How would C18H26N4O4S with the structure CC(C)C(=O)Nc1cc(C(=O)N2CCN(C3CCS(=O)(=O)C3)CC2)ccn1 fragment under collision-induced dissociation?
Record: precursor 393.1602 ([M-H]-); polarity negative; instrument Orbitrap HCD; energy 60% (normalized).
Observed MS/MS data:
61.988;1000
63.962;347 <O2S->
68.050;41 <C4H6N->
69.034;245 <C4H5O->
78.986;51 <CH3O2S->
90.985;159 <C2H3O2S->
93.045;308 <C5H5N2->
117.001;195 <C4H5O2S->
162.067;121 <C8H8N3O->
163.087;168 <C9H11N2O->
203.130;38 <C11H15N4->
205.109;289 <C10H13N4O->
231.125;890 <C12H15N4O->
232.109;38 <C12H14N3O2->
275.152;84 <C14H19N4O2->
301.168;434 <C16H21N4O2->
